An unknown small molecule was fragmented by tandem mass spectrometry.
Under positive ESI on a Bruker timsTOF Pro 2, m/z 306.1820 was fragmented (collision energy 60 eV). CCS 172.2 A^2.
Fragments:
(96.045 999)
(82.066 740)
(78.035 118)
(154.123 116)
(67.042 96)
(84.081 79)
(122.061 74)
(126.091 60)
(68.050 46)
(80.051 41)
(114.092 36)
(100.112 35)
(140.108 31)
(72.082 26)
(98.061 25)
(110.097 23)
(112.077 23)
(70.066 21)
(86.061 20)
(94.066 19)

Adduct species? [M+H]+
Assigned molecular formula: C16H23N3O3
Structure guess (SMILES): CC1CN(C(=O)C(C)Oc2cccnc2)CC2(CCNC2)O1
